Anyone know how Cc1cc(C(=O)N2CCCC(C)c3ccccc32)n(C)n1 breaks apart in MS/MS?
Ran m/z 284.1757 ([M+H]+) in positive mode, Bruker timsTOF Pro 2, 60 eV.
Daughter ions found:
Big peaks (over 30%): 128.0500 [C9H6N+]
Mid-size peaks (5 to 30%): 77.0386 [C6H5+] 91.0543 [C7H7+] 101.0388 [C8H5+] 117.0576 [C8H7N+] 118.0651 [C8H8N+] 123.0558 [C6H7N2O+] 132.0448 [C8H6NO+]
